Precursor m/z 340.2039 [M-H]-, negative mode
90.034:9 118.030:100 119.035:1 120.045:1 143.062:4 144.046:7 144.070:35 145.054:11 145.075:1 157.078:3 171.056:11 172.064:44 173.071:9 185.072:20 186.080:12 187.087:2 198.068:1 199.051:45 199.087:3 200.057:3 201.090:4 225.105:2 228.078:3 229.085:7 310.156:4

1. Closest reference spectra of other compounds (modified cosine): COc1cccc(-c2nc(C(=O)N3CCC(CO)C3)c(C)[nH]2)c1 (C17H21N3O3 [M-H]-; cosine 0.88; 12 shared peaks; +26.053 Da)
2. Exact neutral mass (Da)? 341.2103
3. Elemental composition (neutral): C20H27N3O2
4. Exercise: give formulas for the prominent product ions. 199.051 C11H7N2O2-; 172.064 C10H8N2O-; 144.070 C9H8N2-
5. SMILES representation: COc1cccc(-c2nc(C(=O)N(C)C3CCCCCC3)c(C)[nH]2)c1
6. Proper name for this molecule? N-cycloheptyl-2-(3-methoxyphenyl)-N,5-dimethyl-1H-imidazole-4-carboxamide
7. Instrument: Bruker timsTOF Pro 2
8. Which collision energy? 60 eV
9. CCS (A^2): 201.2
